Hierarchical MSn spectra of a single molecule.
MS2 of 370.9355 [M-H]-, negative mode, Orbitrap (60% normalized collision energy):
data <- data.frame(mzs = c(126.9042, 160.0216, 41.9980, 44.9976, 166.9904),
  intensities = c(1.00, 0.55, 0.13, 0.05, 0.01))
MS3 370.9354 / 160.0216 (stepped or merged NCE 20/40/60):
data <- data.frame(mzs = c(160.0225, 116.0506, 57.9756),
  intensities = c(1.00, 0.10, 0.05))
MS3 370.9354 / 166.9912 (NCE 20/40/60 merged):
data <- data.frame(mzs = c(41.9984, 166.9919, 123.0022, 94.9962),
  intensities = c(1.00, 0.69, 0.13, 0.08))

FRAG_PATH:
C12H8IN2O2S-, minus C6H5I gives C6H3N2O2S-
From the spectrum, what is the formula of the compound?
C12H9IN2O2S
Report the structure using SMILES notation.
Ic1ccccc1C(=O)NNC(=O)c1cccs1
Compound:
2-iodo-N'-(2-thienylcarbonyl)benzohydrazide
